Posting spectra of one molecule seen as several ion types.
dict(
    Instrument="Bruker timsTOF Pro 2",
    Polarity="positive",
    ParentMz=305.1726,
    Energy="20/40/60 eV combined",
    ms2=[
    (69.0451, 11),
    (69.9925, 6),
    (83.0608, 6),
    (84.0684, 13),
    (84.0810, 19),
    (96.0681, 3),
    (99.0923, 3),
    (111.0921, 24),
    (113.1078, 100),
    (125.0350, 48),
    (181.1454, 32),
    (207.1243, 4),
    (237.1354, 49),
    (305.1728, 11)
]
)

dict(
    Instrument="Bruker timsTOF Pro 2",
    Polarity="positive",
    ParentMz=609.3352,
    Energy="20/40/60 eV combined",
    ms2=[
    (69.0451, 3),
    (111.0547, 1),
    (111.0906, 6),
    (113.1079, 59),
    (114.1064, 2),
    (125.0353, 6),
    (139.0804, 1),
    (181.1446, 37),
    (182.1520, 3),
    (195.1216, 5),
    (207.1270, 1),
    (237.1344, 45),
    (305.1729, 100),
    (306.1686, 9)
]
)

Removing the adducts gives 304.1653 from 305.1726 as [M+H]+; 304.1640 from 609.3352 as [2M+H]+.
Formula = C14H20N6O2
Fragments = from the [M+H]+ precursor, 237.1354 C11H17N4O2+; 181.1454 C9H17N4+; 125.0350 C5H5N2O2+; 113.1078 C6H13N2+; 111.0921 C6H11N2+
Smiles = CCN1CCN(C(=O)Nc2cc(C)on2)CC1c1ncc[nH]1
Name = 4-ethyl-3-(1H-imidazol-2-yl)-N-(5-methyl-1,2-oxazol-3-yl)piperazine-1-carboxamide
